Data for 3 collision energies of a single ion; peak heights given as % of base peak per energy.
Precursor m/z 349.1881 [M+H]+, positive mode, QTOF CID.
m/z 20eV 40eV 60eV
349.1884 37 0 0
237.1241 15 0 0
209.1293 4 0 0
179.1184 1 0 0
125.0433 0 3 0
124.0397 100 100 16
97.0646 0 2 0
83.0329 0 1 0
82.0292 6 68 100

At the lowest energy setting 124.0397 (C6H6NO2+) is the base peak; at the highest, 82.0292 (C4H4NO+) is.
FRAGMENTS	237.1241 C12H17N2O3+, 124.0397 C6H6NO2+, 82.0292 C4H4NO+
FORMULA	C17H24N4O4
SMILES	C1CC(C(NC(=O)c2c(C)noc2C)c2nc(C(C)C)no2)CCO1
